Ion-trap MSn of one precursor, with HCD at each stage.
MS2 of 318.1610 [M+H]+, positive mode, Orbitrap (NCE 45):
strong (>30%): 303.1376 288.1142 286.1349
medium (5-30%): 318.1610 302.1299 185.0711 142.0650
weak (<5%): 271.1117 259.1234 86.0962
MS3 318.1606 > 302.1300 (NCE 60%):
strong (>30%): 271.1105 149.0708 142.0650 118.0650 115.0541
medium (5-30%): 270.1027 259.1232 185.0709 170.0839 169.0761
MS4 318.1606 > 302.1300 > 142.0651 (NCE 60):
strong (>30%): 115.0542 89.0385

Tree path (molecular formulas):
C20H20N3O+ -(CH4)-> C19H16N3O+
Question: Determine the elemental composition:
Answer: C20H19N3O
Question: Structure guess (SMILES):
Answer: COc1cc(=C2C=c3ccccc3=N2)[nH]c1=Cc1[nH]c(C)cc1C
Question: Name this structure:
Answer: Obatoclax
